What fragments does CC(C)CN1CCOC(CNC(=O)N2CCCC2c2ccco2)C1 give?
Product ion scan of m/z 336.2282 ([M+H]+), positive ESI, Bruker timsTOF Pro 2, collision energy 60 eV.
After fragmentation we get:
# m/z|INTENSITY
77.039|1.00
103.055|0.86
91.055|0.81
93.070|0.32
98.061|0.20
136.076|0.15
81.034|0.13
79.055|0.09
121.065|0.08
70.066|0.07
100.076|0.05
118.065|0.04
143.082|0.04
80.050|0.04
108.081|0.03
156.138|0.03
